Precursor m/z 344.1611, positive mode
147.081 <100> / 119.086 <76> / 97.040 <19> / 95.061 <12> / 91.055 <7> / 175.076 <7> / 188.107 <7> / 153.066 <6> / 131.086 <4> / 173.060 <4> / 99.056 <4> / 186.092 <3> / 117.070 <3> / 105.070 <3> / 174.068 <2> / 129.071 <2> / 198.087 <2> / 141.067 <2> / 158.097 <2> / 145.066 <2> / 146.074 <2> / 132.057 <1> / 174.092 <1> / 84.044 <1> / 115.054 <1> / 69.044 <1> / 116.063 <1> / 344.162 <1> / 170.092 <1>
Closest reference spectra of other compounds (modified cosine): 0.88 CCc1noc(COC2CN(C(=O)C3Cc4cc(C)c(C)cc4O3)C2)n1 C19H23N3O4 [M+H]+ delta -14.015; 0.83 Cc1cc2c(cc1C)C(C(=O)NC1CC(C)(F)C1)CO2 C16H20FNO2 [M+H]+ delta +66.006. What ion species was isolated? [M+H]+. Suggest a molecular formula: C18H21N3O4. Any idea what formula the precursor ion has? C18H22N3O4+. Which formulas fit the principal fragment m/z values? 147.081 C10H11O+, 119.086 C9H11+, 97.040 C4H5N2O+, 95.061 C5H7N2+, 91.055 C7H7+. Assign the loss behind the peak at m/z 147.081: C8H11N3O3. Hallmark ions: 91.055 = benzyl/tropylium. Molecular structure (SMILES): Cc1noc(COC2CN(C(=O)C3Cc4cc(C)c(C)cc4O3)C2)n1. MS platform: Bruker timsTOF Pro 2. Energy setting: 40 eV. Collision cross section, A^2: 172.7.
